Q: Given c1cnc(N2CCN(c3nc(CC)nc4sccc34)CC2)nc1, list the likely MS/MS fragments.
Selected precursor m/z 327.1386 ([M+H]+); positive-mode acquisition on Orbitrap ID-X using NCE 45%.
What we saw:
big peaks, >30%: 148.0867 206.0747. mid-size peaks, 5-30%: 122.0710 179.0638 327.1394. small peaks, <5%: 97.0394 133.0632 149.0819 163.0323 191.0513 232.0905.
